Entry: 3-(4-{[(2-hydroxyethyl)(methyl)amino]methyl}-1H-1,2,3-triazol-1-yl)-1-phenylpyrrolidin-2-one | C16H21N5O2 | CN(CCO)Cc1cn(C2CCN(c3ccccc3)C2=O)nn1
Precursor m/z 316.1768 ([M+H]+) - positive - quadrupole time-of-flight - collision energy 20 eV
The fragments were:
peakList = {
    316.1775: 100.0,
    160.0762: 91.2,
    112.0762: 82.0,
    86.0608: 56.7,
    213.1030: 54.1,
    100.0763: 28.0,
    288.1712: 19.3,
    102.0918: 16.8,
    88.0763: 16.0,
    84.0817: 10.2,
    127.0870: 9.1,
    132.0449: 8.0,
    94.0656: 6.7,
    76.0764: 6.3,
    203.1186: 5.9,
    155.1189: 5.7,
    128.0946: 5.1,
    132.0814: 4.5,
    298.1670: 2.8,
    110.0843: 2.8
}
Collision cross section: 178.6
